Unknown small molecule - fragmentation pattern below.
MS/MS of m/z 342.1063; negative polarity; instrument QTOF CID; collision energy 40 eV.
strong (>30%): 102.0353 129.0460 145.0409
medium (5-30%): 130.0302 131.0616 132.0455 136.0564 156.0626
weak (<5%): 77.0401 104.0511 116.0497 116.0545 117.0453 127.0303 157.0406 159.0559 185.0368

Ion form [M-H]-; neutral M computed as 342.1063 + 1.0073 = 343.1136.
With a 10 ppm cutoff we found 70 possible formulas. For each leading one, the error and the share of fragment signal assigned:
C11H15F2N9S -1.0 ppm, 100%
C18H15F2N3O2 +1.0 ppm, 100%
C15H16F3N3O3 -2.3 ppm, 100%
C11H15F2N9S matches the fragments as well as C18H15F2N3O2; still, the formula is C18H15F2N3O2 (+1.0 ppm, RDBE 12).
Interpretation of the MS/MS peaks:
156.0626 C8H8F2N-, loss of C10H6N2O2
145.0409 C8H5N2O-, loss of C10H9F2NO
136.0564 C8H7FN-, loss of C10H7FN2O2
132.0455 C8H6NO-, loss of C10H8F2N2O
131.0616 C8H7N2-, loss of C10H7F2NO2
130.0302 C8H4NO-, loss of C10H10F2N2O
129.0460 C8H5N2-, loss of C10H9F2NO2
102.0353 C7H4N-, loss of C11H10F2N2O2
77.0401 C6H5-, loss of C12H9F2N3O2
Q: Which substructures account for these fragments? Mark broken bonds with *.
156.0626 *Nc1cccc(C(C)(F)F)c1
145.0409 *n1ncc(=O)c2ccccc21
132.0455 *CC(=O)Nc1cccc(*)c1
130.0302 *CC(=O)Nc1cccc(*)c1
On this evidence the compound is N-[3-(1,1-difluoroethyl)phenyl]-2-(4-oxo-1,4-dihydrocinnolin-1-yl)acetamide (C18H15F2N3O2), SMILES CC(F)(F)c1cccc(NC(=O)Cn2ncc(=O)c3ccccc32)c1.
